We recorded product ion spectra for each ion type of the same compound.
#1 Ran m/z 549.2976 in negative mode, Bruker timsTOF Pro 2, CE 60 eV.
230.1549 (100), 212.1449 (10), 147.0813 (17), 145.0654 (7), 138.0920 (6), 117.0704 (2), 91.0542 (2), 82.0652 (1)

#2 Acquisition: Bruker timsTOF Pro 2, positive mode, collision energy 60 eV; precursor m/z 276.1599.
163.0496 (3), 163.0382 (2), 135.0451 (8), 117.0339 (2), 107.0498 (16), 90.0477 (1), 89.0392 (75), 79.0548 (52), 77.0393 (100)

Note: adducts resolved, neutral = 275.1524 from 549.2976 as [2M-H]-; 275.1526 from 276.1599 as [M+H]+.
FORMULA: C16H21NO3
FRAGMENTS: from the [M+H]+ precursor, 135.0451 C8H7O2+; 107.0498 C7H7O+; 89.0392 C7H5+; 79.0548 C6H7+; 77.0393 C6H5+
SMILES: CC(C)CC1(NC(=O)c2cccc(CC(=O)O)c2)CC1
